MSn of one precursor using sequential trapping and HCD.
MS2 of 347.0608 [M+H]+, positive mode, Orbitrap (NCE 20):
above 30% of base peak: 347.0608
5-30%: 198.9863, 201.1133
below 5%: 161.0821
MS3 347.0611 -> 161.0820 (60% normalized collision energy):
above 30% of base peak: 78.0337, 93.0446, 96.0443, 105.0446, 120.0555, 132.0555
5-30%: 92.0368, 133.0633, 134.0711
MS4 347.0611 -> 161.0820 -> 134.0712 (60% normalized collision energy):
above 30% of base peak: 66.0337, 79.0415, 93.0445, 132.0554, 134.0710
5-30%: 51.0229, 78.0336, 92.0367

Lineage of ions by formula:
C14H16BrN6+ -(C6H7BrN2)-> C8H9N4+ -(CHN)-> C7H8N3+
formula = C14H15BrN6
smiles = Cn1c(N2CC(Cn3cc(Br)cn3)C2)nc2cccnc21
